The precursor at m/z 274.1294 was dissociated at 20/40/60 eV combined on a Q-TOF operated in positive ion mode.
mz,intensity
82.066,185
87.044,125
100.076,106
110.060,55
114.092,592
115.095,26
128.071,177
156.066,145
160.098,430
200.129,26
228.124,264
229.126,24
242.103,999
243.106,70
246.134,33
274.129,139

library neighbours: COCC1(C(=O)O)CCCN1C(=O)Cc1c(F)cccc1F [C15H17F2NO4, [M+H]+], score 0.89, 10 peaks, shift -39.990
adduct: [M+H]+
candidate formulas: C10H19ClF3N3 (+0.6 ppm), C12H19NO6 (+3.2 ppm), C11H14F3N5 (+7.3 ppm), C11H20N3O3P (-7.7 ppm), C12H20ClN3O2 (-8.4 ppm); 17 CHNOPSFCl formulas within 10 ppm
formula: C12H19NO6
smiles: COCC1(C(=O)O)CCCN1C(=O)C1COCCO1
